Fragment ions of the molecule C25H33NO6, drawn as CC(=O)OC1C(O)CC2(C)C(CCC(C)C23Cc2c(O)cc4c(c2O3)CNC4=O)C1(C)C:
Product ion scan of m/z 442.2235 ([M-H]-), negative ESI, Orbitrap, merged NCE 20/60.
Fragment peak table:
442.2214 : 78 [C25H32NO6-], 382.2018 : 36 [C23H28NO4-], 209.0324 : 9, 192.0305 : 4, 177.0430 : 100 [C9H7NO3-], 176.0351 : 31 [C9H6NO3-], 163.0274 : 6 [C8H5NO3-], 148.0404 : 20 [C8H6NO2-], 59.0135 : 8 [C2H3O2-]
